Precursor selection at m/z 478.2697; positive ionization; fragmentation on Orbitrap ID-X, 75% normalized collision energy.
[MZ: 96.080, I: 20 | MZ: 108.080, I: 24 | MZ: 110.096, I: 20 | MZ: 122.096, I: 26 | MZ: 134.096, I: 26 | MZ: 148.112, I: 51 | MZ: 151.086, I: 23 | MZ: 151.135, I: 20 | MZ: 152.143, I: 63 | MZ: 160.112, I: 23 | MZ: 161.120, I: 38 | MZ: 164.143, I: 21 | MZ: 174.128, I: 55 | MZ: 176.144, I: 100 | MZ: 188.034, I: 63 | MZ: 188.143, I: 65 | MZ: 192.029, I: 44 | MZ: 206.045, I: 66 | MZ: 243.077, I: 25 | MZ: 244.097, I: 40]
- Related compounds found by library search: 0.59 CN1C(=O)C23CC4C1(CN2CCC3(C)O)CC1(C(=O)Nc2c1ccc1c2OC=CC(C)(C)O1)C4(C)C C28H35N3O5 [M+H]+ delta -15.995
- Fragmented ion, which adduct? [M+H]+
- Which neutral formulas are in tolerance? C28H35N3O4 (-0.7 ppm), C19H37FN7O4P (-0.9 ppm), C15H34F3N9O5 (-2.3 ppm), C18H36FN9O3S (-4.5 ppm); 62 CHNOPSFCl formulas within 5 ppm
- Determine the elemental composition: C28H35N3O4
- Write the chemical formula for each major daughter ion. 188.143 C13H18N+, 176.144 C12H18N+, 152.143 C10H18N+
- Class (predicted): Benzopyrans / 1-benzopyrans
- SMILES: CC1CCN2CC34CC5(C(=O)Nc6c5ccc5c6C(=O)CC(C)(C)O5)C(C)(C)C3CC12C(=O)N4C
